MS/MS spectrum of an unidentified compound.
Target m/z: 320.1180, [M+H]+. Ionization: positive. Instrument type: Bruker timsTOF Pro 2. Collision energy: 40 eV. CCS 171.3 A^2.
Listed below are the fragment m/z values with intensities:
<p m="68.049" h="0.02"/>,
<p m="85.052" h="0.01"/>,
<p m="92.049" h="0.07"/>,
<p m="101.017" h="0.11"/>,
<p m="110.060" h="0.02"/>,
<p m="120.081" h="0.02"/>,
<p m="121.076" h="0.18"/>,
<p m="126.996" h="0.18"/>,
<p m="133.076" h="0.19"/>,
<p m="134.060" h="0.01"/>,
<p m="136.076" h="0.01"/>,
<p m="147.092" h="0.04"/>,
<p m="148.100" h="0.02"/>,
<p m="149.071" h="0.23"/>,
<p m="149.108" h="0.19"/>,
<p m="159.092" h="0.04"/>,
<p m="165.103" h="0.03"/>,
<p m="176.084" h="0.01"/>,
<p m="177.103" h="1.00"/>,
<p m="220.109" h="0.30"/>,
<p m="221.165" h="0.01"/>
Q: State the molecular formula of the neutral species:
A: C14H17N5O2S
Q: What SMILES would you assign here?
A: O=C(NCc1cccnc1N1CCOCC1)Nc1nccs1
